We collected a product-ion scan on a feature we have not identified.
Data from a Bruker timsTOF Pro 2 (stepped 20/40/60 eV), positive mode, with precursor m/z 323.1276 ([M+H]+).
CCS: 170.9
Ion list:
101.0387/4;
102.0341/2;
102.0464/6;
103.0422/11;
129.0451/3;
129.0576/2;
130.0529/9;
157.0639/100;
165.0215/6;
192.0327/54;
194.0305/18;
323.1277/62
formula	C15H19ClN4O2
smiles	COC1CC(CO)N(Cc2ccc(Cl)cc2-n2cncn2)C1
